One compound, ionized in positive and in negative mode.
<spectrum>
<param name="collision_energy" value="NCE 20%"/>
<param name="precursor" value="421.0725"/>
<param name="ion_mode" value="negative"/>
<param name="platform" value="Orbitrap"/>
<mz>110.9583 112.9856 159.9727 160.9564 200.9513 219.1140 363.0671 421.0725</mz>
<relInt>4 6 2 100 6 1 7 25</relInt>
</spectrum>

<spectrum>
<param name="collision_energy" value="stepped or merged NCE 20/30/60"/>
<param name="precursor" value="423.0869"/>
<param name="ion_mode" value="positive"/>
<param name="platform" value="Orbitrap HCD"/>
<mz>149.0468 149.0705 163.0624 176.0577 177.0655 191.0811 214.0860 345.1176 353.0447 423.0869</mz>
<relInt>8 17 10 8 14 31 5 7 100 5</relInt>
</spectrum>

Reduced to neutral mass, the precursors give 422.0798 from 421.0725 as [M-H]-, 422.0796 from 423.0869 as [M+H]+.
Assigned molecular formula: C20H20Cl2N2O4. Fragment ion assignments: from the [M-H]- precursor, 363.0671 C18H17Cl2N2O2-, 200.9513 C8H3Cl2O2-, 160.9564 C6H3Cl2O-. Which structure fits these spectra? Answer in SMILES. CN1C(=O)C(C)(C)COc2cc(NC(=O)COc3ccc(Cl)cc3Cl)ccc21.
